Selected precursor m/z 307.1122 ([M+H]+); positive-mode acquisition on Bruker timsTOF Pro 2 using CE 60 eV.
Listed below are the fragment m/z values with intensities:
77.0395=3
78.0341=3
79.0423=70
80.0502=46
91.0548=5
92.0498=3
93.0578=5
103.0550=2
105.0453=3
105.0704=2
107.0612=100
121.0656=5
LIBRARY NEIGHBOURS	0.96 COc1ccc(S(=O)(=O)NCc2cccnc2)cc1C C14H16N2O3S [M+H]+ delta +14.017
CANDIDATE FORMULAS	C20H15FO2 (-2.2 ppm), C15H18N2O3S (+3.6 ppm), C15H21ClF2S (+9.4 ppm); 55 CHNOPSFCl formulas within 10 ppm
FORMULA	C15H18N2O3S
DIAGNOSTIC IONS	77.0395 = phenyl
GROUPS	methoxy; sulfonamide; benzene ring; pyridine
SMILES	COc1ccc(S(=O)(=O)NCc2cccnc2)c(C)c1C
